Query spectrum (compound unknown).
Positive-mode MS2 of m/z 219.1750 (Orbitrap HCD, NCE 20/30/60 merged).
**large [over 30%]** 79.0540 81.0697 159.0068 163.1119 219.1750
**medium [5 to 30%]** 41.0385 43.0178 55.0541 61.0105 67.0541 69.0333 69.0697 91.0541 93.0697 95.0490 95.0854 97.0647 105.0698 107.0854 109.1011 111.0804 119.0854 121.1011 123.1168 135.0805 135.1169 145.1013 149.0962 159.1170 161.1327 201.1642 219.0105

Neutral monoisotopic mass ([M+H]+): 219.1750 - 1.0073 = 218.1677 Da
The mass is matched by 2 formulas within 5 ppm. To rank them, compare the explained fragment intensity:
C15H22O +3.0 ppm, 89%
C12H23FO2 -2.2 ppm, 11%
C15H22O (+3.0 ppm, RDBE 5) gives the best fit to the product ions.
The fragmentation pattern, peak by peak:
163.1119 C11H15O+, loss of C4H8
93.0697 C7H9+, loss of C8H14O
81.0697 C6H9+, loss of C9H14O
79.0540 C6H7+, loss of C9H16O
67.0541 C5H7+, loss of C10H16O
Fragment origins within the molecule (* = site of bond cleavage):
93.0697 *CCC(C*)C(=C)C
The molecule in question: Nootkatone (C15H22O), SMILES C=C(C)C1CCC2=CC(=O)CC(C)C2(C)C1.
Any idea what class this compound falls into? Lipids and lipid-like molecules > Prenol lipids > Sesquiterpenoids
List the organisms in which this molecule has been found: Cyperus rotundus, Citrus maxima, among others
